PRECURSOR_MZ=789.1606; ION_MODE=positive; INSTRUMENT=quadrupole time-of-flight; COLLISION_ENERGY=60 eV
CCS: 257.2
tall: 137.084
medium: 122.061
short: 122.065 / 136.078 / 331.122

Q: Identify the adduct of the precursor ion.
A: [2M+H]+
Q: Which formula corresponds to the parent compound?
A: C18H19ClN2O4S
Q: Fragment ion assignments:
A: 122.061 C7H8NO+
Q: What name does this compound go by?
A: 3-(azetidine-1-carbonyl)-4-chloro-N-(2-methoxyphenyl)-N-methylbenzene-1-sulfonamide
Q: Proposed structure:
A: COc1ccccc1N(C)S(=O)(=O)c1ccc(Cl)c(C(=O)N2CCC2)c1
